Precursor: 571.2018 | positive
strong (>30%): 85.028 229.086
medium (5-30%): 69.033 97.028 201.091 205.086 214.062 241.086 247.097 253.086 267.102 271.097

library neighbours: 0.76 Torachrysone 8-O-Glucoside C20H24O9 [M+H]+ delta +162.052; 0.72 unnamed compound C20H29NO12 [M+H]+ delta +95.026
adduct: [M+H]+
neutral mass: 570.1949
formula: C26H34O14
np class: Polyketides / Naphthalenes
smiles: COc1cc(OC2OC(COC3OC(CO)C(O)C(O)C3O)C(O)C(O)C2O)c2c(O)c(C(C)=O)c(C)cc2c1
name: Torachrysone gentiobioside
reported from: Senna tora
instrument: Orbitrap ID-X
collision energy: 60% (normalized)
